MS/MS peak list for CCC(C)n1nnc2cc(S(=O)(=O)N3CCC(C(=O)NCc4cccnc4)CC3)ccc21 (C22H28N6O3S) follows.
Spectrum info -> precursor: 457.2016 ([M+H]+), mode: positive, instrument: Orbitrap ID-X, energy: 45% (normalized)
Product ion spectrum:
Less abundant [5-30%]: m/z 92.0494	146.0964	162.0913	211.0285	218.1289	220.1445	265.0755	267.0911	321.1379	373.1321	429.1946
Abundant [>30%]: m/z 82.0650	109.0759	112.0756	153.9956	238.0646
